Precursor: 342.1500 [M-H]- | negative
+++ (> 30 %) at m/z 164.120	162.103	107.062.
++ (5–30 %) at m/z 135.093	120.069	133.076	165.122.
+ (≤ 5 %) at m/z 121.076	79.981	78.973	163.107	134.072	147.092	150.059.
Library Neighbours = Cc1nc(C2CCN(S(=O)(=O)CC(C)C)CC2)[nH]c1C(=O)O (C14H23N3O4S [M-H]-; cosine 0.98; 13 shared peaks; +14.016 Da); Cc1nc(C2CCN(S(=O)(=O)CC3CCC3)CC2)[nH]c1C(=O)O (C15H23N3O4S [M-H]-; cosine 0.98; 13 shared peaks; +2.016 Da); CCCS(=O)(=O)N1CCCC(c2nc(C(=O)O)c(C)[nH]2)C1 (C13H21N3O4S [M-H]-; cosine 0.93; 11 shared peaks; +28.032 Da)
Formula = C15H25N3O4S
Fragments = 164.120 C9H14N3-; 162.103 C9H12N3-; 135.093 C8H11N2-; 133.076 C8H9N2-; 107.062 C6H7N2-
Smiles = Cc1nc(C2CCN(S(=O)(=O)CCC(C)C)CC2)[nH]c1C(=O)O
Name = 4-methyl-2-[1-(3-methylbutanesulfonyl)piperidin-4-yl]-1H-imidazole-5-carboxylic acid
Instrument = Bruker timsTOF Pro 2
Collision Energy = 60 eV
Ccs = 181.9
